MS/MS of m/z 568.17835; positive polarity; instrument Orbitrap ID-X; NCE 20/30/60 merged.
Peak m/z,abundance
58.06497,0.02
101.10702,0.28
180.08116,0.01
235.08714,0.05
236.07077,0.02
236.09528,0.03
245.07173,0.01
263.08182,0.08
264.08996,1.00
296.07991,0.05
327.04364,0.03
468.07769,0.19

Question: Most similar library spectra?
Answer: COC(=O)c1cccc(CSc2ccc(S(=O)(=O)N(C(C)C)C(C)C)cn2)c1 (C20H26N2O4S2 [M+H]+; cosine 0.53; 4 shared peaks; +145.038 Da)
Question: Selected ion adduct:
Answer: [M+H]+
Question: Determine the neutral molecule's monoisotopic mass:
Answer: 567.1707
Question: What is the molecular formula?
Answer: C28H30ClN5O4S
Question: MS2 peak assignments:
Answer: 468.07769 C23H19ClN3O4S+, 327.04364 C16H11N2O4S+, 263.08182 C16H11N2O2+, 235.08714 C15H11N2O+, 101.10702 C5H13N2+
Question: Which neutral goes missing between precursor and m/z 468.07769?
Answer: C5H12N2
